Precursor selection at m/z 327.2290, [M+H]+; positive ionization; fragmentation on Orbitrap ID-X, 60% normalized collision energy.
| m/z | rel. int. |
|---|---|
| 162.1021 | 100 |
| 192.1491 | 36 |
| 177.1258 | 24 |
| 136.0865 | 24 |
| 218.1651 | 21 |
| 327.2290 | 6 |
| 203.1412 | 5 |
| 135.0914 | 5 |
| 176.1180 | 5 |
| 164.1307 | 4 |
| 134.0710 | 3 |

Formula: C18H26N6
Smiles: Cc1nc(N2CCN(c3ncncc3C)CC2)cc(C(C)(C)C)n1
